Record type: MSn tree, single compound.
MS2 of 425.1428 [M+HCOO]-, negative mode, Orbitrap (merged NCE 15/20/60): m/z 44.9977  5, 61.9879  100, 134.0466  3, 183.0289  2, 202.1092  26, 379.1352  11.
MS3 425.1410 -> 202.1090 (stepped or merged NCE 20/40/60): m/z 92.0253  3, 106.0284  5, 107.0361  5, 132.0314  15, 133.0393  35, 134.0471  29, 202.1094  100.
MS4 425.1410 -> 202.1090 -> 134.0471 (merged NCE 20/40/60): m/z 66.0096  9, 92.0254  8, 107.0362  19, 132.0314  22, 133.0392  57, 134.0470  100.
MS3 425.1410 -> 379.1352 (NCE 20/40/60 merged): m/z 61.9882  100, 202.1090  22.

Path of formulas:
C16H21N6O8- -(CH2O2)-> C15H19N6O6-
- Formula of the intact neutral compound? C15H20N6O6
- Give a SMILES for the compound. O=[N+]([O-])OCC1OC(n2cnc3c(NC4CCCC4)ncnc32)C(O)C1O
- Record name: Trabodenoson
